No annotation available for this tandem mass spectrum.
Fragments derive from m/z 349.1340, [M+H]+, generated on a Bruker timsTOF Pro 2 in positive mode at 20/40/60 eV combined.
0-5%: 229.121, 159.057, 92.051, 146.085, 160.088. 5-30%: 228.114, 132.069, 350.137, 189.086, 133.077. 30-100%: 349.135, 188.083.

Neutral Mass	348.1256
Precursor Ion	C16H21N4O3S+
Fragments	228.114 C13H14N3O+; 188.083 C10H10N3O+; 160.088 C9H10N3+; 159.057 C9H7N2O+; 133.077 C8H9N2+; 132.069 C8H8N2+
Formula	C16H20N4O3S
Rdbe	9
Groups	amide, sulfonamide, pyridine, pyrrolidine, imidazole
Smiles	Cc1ccc2ncc(C(=O)N3CCC(S(=O)(=O)NC4CC4)C3)n2c1
Name	N-cyclopropyl-1-{6-methylimidazo[1,2-a]pyridine-3-carbonyl}pyrrolidine-3-sulfonamide
